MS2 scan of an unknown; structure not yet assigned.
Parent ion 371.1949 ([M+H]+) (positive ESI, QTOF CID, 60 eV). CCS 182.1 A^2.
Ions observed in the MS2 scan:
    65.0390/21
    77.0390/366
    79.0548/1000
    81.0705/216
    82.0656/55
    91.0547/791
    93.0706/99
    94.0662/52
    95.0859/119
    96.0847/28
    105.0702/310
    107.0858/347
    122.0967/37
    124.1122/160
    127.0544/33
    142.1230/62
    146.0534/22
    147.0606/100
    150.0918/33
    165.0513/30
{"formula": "C19H25F3N2O2", "groups": "alcohol, urea, benzene ring, piperidine, trifluoromethyl", "smiles": "c1(CC(CNC(=O)N2CC3CCC2C(CO)C3)C(F)(F)F)ccccc1", "name": "N-(2-benzyl-3,3,3-trifluoropropyl)-6-(hydroxymethyl)-2-azabicyclo[2.2.2]octane-2-carboxamide"}
